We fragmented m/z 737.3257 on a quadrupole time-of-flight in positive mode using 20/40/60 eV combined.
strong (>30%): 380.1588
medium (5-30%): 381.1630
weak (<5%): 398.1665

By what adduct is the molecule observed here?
[2M+Na]+
Molecular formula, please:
C19H23N3O4
What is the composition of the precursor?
C38H46N6NaO8+
Product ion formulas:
380.1588 C19H23N3NaO4+
